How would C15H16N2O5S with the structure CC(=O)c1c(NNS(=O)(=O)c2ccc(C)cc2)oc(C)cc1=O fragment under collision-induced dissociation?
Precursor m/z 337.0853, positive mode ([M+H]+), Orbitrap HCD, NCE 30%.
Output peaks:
Abundant (over 30%): 119.0602; 155.0159 [C7H7O2S+]; 165.0418 [C8H7NO3+]; 165.0657 [C8H9N2O2+]; 166.0497 [C8H8NO3+]; 182.0685 [C8H10N2O3+]; 253.0638 [C11H13N2O3S+]. Less abundant (5 to 30%): 69.0333; 109.0646 [C7H9O+]; 140.0579 [C6H8N2O2+]; 153.0544 [C8H9O3+]; 181.0607 [C8H9N2O3+].
